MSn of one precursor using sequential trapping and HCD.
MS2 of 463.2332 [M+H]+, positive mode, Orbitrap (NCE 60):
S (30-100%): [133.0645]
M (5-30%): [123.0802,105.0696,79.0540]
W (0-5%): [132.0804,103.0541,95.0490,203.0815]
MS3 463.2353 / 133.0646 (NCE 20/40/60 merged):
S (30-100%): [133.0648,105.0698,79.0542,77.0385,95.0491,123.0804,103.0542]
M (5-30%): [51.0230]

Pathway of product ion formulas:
C26H31N4O4+, minus C17H22N4O3 gives C9H9O+
{"formula": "C26H30N4O4", "smiles": "Cc1cc(C)cc(C(=O)N2CCCC(C(=O)NCc3cccc(C4(C)NC(=O)NC4=O)c3)C2)c1"}
